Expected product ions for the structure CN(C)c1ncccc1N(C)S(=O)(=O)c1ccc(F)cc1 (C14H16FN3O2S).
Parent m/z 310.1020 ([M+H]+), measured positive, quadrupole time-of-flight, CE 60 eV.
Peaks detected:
strong (>30%): 93.0575 107.0606 [C6H7N2+] 121.0763 [C7H9N2+]
medium (5-30%): 79.0417 [C5H5N+] 92.0496 [C6H6N+] 119.0606 [C7H7N2+] 122.0837 [C7H10N2+] 136.0871 [C7H10N3+]
Ion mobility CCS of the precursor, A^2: 164.1
